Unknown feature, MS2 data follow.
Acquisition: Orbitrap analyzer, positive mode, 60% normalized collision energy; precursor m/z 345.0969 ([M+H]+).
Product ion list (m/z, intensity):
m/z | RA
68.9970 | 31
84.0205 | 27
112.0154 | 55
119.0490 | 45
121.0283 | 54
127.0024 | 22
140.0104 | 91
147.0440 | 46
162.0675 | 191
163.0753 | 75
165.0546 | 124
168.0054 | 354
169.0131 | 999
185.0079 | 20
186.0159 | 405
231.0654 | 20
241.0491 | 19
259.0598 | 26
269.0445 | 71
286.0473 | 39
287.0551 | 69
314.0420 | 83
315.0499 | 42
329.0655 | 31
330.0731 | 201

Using [M+H]+, the arithmetic 345.0969 - 1.0073 gives 344.0896 Da for M.
Considering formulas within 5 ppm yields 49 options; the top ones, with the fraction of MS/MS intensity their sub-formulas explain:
C14H12F4N4O2 0.0 ppm, 89%
C18H16O7 +0.1 ppm, 100%
C16H18F2O4S +0.7 ppm, 100%
C13H17ClN4O5 +2.5 ppm, 94%
C12H17N4O6P +3.1 ppm, 94%
Rather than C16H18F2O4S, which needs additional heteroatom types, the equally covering C18H16O7 is selected (+0.1 ppm, RDBE 11).
What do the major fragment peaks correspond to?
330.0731 C17H14O7+, loss of a methyl radical (CH3)
314.0420 C16H10O7+, loss of C2H7
287.0551 C15H11O6+, loss of C3H6O
269.0445 C15H9O5+, loss of C3H8O2
165.0546 C9H9O3+, loss of C9H8O4
NP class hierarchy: Shikimates and Phenylpropanoids > Flavonoids
Source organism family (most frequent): Asteraceae
The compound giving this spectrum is Eupatilin, C18H16O7, SMILES COc1ccc(-c2cc(=O)c3c(O)c(OC)c(O)cc3o2)cc1OC.
